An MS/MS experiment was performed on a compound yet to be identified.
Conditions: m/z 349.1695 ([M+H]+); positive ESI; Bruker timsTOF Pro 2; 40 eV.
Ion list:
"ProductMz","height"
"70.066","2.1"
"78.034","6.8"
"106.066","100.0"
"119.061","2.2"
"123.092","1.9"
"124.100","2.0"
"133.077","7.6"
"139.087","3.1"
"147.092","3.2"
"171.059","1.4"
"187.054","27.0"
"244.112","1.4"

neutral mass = 348.1620
precursor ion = C17H25N4O2S+
fragments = 187.054 C7H11N2O2S+, 147.092 C9H11N2+, 133.077 C8H9N2+, 106.066 C7H8N+, 78.034 C5H4N+
formula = C17H24N4O2S
groups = sulfonamide, pyridine, pyrazole
smiles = CCn1nc(C)c(S(=O)(=O)N(C2CC2)C(C)c2ccccn2)c1C
